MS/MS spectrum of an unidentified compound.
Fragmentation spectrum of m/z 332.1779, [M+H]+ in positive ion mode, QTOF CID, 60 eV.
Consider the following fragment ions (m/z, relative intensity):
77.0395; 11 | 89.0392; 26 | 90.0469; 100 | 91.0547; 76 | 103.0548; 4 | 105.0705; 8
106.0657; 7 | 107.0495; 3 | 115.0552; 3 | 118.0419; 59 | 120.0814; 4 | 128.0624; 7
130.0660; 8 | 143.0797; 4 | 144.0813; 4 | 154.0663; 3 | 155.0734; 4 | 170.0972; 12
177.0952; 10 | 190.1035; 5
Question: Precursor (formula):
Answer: C18H23FN3O2+
Question: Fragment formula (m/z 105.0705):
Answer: C5H10FO+
Question: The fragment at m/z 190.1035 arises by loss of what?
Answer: C6H10N2O2
Question: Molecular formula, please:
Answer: C18H22FN3O2
Question: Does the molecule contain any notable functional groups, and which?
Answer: amide, alcohol, benzene ring, pyrrolidine, pyrazole
Question: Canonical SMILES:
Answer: n1(Cc2ccc(C(=O)N3CC(F)CC3CO)cc2)nc(C)cc1C
